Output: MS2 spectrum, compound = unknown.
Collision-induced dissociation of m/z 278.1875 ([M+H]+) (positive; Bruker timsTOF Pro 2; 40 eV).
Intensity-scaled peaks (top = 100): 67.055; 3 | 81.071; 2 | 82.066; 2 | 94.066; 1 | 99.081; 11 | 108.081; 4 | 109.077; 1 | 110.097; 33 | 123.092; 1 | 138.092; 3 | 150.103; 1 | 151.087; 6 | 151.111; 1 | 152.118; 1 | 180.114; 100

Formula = C15H23N3O2
Smiles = COC1(c2noc(C34CCCN(CC3)C4)n2)CCCC1
